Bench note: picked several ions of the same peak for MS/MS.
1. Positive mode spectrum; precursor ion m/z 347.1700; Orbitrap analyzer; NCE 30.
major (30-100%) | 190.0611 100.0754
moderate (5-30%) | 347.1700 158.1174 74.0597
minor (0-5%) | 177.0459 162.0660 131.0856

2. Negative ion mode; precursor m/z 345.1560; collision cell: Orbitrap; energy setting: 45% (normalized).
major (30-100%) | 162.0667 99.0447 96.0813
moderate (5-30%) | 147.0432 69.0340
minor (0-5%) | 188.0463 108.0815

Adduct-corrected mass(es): 346.1627 from 347.1700 as [M+H]+; 346.1633 from 345.1560 as [M-H]-.
1. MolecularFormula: C17H22N4O4
2. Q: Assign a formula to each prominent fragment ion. from the [M+H]+ precursor, 190.0611 C9H8N3O2+; 158.1174 C8H16NO2+; 100.0754 C5H10NO+; 74.0597 C3H8NO+
3. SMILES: Cn1nc(-c2ccco2)cc1NC(=O)N1CCOC2(CCCOC2)C1
